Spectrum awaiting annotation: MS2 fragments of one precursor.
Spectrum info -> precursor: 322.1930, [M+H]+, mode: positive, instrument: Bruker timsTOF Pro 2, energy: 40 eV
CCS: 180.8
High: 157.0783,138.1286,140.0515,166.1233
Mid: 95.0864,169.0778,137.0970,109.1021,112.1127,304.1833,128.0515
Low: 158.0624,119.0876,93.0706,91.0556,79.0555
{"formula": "C17H24FN3O2", "smiles": "COc1ccnc(CNC(=O)C2CNCC23CCCCC3)c1F"}
